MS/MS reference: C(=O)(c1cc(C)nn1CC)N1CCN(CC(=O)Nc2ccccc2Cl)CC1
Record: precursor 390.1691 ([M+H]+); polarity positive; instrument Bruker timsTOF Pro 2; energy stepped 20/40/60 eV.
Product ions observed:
97.0762	4
98.0838	4
99.0918	11
109.0398	82
137.0714	100
152.0823	6
178.0977	3
180.1134	5
206.1286	2
207.1249	4
235.1559	58
390.1701	54
CCS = 200.9
